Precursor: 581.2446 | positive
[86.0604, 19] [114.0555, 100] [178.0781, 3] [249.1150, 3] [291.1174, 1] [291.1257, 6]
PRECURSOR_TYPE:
[2M+H]+
Assigned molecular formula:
C14H15FN4O2
Precursor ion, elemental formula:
C28H31F2N8O4+
Hydrogen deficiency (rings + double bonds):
9
Predicted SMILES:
O=C(CN(C)C(C)=O)Nc1ccc(-n2cccn2)c(F)c1
State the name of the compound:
N-[3-fluoro-4-(1H-pyrazol-1-yl)phenyl]-2-(N-methylacetamido)acetamide
Instrument:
Bruker timsTOF Pro 2
Collision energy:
40 eV
Collision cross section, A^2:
223.9
